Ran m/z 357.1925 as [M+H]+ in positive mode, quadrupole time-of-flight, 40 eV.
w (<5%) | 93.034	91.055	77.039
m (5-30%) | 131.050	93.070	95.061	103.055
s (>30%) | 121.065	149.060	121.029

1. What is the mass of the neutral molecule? 356.1848
2. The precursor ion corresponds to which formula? C19H25N4O3+
3. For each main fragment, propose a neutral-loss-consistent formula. 149.060 C9H9O2+; 121.065 C8H9O+; 121.029 C7H5O2+
4. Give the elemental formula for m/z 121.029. C7H5O2+
5. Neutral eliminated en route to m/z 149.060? C10H16N4O
6. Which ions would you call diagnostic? 77.039 = phenyl
7. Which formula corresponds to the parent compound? C19H24N4O3
8. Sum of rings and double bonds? 10
9. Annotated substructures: amide, benzene ring, pyrrolidine, pyrazole
10. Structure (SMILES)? c1(OCC)ccccc1C(=O)N1CCCC1C(=O)NCc1ccnn1C
11. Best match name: 1-(2-ethoxybenzoyl)-N-[(1-methyl-1H-pyrazol-5-yl)methyl]pyrrolidine-2-carboxamide
